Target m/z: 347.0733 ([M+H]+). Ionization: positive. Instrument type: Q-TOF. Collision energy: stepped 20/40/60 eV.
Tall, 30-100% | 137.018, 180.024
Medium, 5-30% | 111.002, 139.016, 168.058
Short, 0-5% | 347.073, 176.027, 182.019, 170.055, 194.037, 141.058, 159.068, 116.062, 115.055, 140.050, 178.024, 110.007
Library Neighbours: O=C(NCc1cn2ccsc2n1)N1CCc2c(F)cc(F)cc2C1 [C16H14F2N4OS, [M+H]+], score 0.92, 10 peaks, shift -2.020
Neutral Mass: 346.0655
Formula: C16H15ClN4OS
Precursor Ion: C16H16ClN4OS+
Smiles: O=C(NCc1cn2ccsc2n1)N1CCc2ccc(Cl)cc2C1
